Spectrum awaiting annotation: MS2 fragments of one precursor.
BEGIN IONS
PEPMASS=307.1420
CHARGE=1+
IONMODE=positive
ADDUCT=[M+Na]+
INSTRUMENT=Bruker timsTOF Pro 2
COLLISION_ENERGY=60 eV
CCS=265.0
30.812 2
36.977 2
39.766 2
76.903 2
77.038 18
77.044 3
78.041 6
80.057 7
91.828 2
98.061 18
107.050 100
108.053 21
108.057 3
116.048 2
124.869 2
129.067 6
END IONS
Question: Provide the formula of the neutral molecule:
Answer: C17H20N2O2
Question: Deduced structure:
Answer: Cc1[nH]c(=O)c(C(=O)NCC(C)C)cc1-c1ccccc1
